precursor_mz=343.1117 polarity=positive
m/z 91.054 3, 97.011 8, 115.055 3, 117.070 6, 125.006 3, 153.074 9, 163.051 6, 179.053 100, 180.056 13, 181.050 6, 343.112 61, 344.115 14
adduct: [M+H]+
formula: C18H18N2O3S
fragments: 179.053 C10H11OS+, 163.051 C8H7N2O2+, 153.074 C9H13S+, 125.006 C6H5OS+, 97.011 C5H5S+, 91.054 C7H7+
smiles: c1cc2c(cc1NC(=O)c1cc3c(s1)CCCCC3)NC(=O)CO2
instrument: Bruker timsTOF Pro 2
collision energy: 20/40/60 eV combined
ccs: 187.2
